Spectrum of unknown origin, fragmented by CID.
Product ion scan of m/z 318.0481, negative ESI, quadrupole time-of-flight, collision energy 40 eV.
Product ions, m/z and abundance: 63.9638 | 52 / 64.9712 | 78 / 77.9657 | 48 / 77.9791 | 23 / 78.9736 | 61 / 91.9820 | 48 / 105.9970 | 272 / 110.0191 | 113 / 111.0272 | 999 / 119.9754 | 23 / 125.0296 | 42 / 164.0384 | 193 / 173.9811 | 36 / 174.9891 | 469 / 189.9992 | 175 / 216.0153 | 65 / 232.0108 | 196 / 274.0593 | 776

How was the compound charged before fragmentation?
[M-H]-
What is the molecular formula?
C12H17NO5S2
Tentative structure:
Cc1cc(C)c(S(=O)(=O)N2CCOCC2CC(=O)O)s1
